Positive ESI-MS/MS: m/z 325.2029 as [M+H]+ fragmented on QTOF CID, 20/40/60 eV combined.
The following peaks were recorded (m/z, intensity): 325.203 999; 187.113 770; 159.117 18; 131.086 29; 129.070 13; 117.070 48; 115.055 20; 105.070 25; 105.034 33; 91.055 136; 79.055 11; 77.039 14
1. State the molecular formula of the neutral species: C19H24N4O
2. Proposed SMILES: Cc1nnc2n1CCN(C(=O)c1ccc(C3CCCCC3)cc1)C2
